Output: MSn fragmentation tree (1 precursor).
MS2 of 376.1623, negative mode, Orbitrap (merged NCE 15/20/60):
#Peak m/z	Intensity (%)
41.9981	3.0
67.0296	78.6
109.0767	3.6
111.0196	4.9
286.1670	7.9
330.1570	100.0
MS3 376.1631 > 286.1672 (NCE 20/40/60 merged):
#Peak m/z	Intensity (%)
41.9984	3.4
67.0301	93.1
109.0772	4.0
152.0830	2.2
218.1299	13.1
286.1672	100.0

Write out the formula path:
C17H22N5O5- -(C2H2O4)-> C15H20N5O-
adduct: [M+HCOO]-
formula: C16H21N5O3
smiles: CCCc1cc(C(=O)N2CCC(n3cc(C(=O)O)cn3)CC2)n[nH]1
